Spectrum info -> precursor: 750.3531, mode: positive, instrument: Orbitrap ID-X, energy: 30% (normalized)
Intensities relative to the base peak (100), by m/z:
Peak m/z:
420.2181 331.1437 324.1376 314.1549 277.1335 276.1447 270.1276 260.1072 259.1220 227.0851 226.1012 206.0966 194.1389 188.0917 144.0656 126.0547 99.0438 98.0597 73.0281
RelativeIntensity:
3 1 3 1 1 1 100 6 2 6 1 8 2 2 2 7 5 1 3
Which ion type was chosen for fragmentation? [M+H]+. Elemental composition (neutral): C39H51N5O8S. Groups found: amide, urea, thioether, benzene ring, alkyne. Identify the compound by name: DBCO-PEG4-Biotin. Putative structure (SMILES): O=C(CCCCC1SCC2NC(=O)NC21)NCCOCCOCCOCCOCCC(=O)NCCC(=O)N1Cc2ccccc2C#Cc2ccccc21.
